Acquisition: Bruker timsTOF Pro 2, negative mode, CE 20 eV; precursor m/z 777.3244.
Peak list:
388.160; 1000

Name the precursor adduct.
[2M-H]-
Molecule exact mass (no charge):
389.1663
Chemical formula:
C19H21F2N5O2
Rings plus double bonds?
11
